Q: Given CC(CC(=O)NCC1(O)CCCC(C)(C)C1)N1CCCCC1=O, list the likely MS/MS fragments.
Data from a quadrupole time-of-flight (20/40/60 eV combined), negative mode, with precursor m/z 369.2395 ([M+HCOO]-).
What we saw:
high (30-100%): 224.1657 [C13H22NO2-] 323.2350 [C18H31N2O3-]
mid (5-30%): 98.0612 [C5H8NO-] 206.1550 [C13H20NO-] 369.2397
low (0-5%): 125.0981 [C8H13O-]
